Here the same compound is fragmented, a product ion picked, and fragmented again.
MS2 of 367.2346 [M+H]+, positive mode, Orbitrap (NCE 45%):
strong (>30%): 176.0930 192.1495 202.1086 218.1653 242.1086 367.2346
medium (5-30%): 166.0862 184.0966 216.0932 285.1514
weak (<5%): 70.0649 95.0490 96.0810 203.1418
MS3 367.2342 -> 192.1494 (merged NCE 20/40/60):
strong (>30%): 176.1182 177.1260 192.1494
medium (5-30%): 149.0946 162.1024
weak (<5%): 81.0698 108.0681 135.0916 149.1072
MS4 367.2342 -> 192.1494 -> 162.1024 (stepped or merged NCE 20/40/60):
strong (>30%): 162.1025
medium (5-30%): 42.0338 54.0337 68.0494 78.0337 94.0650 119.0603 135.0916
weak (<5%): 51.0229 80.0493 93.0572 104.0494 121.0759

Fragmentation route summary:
C19H27N8+ -(C8H9N5)-> C11H18N3+ -(C2H6)-> C9H12N3+
Which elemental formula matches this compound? C19H26N8. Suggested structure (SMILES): Cc1nc(N2CCN(c3ncnc4ncn(C)c34)CC2)cc(C(C)(C)C)n1. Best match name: 6-[4-(6-tert-butyl-2-methylpyrimidin-4-yl)piperazin-1-yl]-7-methyl-7H-purine.
